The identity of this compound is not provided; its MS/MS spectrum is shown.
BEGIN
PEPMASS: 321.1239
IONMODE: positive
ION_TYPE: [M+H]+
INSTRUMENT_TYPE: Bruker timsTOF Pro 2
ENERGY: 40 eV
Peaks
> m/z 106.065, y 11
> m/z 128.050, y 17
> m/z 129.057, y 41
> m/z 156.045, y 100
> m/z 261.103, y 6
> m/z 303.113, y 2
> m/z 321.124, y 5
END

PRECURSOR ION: C19H17N2O3+
FORMULA: C19H16N2O3
RDBE: 13
GROUPS: carboxylic acid, amide, benzene ring, pyridine
SMILES: O=C(O)CCc1ccc(NC(=O)c2ccc3ncccc3c2)cc1
